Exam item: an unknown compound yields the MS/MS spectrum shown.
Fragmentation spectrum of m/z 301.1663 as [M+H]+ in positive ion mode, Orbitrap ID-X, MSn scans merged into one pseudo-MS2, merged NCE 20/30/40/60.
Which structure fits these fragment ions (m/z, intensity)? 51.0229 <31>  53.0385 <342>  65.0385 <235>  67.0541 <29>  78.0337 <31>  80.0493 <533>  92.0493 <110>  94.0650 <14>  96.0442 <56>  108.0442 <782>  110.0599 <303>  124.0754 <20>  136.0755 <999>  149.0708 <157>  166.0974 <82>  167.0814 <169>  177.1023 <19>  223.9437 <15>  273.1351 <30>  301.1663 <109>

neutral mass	300.1586
precursor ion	C16H21N4O2+
formula	C16H20N4O2
rdbe	9
smiles	CCOc1ncccc1CNC(=O)c1n[nH]c2c1CCCC2
name	N-[(2-ETHOXYPYRIDIN-3-YL)METHYL]-4,5,6,7-TETRAHYDRO-1H-INDAZOLE-3-CARBOXAMIDE
